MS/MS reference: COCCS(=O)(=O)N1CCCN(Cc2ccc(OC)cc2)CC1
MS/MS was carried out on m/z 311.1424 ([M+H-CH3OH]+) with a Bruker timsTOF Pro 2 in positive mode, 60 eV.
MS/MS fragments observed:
strong (>30%): 121.0654 77.0393
medium (5-30%): 78.0464 91.0553
weak (<5%): 106.0419
Ion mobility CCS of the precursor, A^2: 168.9
